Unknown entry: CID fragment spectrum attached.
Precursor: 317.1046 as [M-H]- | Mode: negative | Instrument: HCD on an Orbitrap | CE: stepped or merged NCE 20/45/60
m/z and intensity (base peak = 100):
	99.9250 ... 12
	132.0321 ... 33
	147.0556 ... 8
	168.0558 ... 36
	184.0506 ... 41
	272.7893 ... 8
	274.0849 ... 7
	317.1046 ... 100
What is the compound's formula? C18H14N4O2. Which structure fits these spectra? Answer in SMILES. COc1ccccc1-c1noc(-c2cc(-c3ccccc3)n[nH]2)n1. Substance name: 3-(2-methoxyphenyl)-5-(3-phenyl-1H-pyrazol-5-yl)-1,2,4-oxadiazole.
